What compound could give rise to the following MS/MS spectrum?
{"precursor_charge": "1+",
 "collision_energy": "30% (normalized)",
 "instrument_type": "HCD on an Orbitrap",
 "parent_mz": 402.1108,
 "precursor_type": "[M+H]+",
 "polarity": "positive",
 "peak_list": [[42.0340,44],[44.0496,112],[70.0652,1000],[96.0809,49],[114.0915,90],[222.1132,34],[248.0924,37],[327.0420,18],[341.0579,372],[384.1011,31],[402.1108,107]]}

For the [M+H]+ case the neutral comes to 402.1108 - 1.0073 = 401.1035 Da.
89 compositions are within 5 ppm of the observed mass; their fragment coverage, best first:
C13H20N7O4PS 0.0 ppm, 100%
C14H20ClN7O3S -0.4 ppm, 100%
C21H20ClNO5 +1.3 ppm, 100%
C20H20NO6P +1.7 ppm, 100%
C10H18F3N9OS2 +1.8 ppm, 100%
Fragment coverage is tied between C21H20ClNO5 and C20H20NO6P; the assignment is C21H20ClNO5 (+1.3 ppm, RDBE 12).
Consistent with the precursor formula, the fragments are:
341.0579 C19H14ClO4+, loss of C2H7NO
248.0924 C13H14NO4+, loss of C8H7ClO
114.0915 C6H12NO+, loss of C15H9ClO4
96.0809 C6H10N+, loss of C15H11ClO5
70.0652 C4H8N+, loss of C17H13ClO5
44.0496 C2H6N+, loss of C19H15ClO5
42.0340 C2H4N+, loss of C19H17ClO5
Product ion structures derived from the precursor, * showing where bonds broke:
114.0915 *C1CCN(C)CC1O
96.0809 *C1CCN(C)CC1*
70.0652 *CCN(C)C*
Conclusion: Flavopiridol, C21H20ClNO5, CN1CCC(c2c(O)cc(O)c3c(=O)cc(-c4ccccc4Cl)oc23)C(O)C1.
Chemotaxonomic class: Phenylpropanoids and polyketides > Flavonoids > Flavones
